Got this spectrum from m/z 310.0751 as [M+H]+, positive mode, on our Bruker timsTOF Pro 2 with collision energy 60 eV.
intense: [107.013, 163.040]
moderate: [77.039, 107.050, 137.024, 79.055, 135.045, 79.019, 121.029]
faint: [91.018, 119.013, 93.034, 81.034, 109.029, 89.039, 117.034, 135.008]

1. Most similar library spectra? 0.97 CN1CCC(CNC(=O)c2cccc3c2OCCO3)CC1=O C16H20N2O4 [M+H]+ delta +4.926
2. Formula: C14H15NO5S
3. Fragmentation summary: 163.040 C9H7O3+; 107.013 C6H3O2+; 77.039 C6H5+
4. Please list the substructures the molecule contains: carboxylic acid; amide; thioether; benzene ring
5. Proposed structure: O=C(NC1(C(=O)O)CCSC1)c1cccc2c1OCCO2
6. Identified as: 3-(2,3-dihydro-1,4-benzodioxine-5-amido)thiolane-3-carboxylic acid
